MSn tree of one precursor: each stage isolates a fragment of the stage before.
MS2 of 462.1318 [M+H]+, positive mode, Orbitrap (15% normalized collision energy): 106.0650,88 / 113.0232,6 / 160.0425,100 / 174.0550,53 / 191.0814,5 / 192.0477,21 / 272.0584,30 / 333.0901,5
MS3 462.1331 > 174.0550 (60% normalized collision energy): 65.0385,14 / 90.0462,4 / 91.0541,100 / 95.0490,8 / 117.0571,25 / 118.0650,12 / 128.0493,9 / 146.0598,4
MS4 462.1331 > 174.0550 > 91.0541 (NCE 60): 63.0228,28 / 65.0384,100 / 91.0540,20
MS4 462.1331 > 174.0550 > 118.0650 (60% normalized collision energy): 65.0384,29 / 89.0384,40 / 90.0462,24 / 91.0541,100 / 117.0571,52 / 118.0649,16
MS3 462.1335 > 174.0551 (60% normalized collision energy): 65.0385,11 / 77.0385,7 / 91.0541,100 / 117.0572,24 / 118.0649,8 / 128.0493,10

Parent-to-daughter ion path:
C21H24N3O7S+ -(C11H16N2O5S)-> C10H8NO2+ -(C3HNO2)-> C7H7+
C21H24N3O7S+ -(C11H16N2O5S)-> C10H8NO2+ -(C2O2)-> C8H8N+
Anyone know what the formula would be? C21H23N3O7S. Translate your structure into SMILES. Cc1oc(=O)oc1COC(=O)C1N2C(=O)C(NC(=O)C(N)c3ccccc3)C2SC1(C)C. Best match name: Lenampicillin.
